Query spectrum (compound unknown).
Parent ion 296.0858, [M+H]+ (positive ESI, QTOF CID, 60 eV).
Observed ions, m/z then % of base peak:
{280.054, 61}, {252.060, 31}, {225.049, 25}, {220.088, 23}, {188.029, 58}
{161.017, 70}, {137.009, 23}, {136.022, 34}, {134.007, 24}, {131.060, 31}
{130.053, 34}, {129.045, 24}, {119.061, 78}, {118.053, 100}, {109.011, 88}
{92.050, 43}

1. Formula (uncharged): C16H13N3OS
2. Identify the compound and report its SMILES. COc1cccc(-c2nc(C=Cc3ccncn3)cs2)c1
